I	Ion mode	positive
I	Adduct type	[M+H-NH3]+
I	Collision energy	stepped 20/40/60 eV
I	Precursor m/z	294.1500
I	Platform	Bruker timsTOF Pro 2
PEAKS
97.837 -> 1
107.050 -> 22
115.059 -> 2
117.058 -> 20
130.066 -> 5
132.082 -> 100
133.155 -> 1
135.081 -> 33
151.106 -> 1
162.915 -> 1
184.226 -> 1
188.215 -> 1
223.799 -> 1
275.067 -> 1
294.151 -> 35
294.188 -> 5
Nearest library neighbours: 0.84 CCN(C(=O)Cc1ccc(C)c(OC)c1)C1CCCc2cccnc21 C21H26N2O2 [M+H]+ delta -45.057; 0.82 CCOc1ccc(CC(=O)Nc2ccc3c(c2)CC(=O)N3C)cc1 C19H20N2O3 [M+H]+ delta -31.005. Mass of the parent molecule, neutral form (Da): 310.1681. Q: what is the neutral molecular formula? C19H22N2O2. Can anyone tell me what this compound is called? N-[(1R,2R)-1-amino-2,3-dihydro-1H-inden-2-yl]-2-(4-ethoxyphenyl)acetamide. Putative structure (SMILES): CCOc1ccc(CC(=O)NC2Cc3ccccc3C2N)cc1.
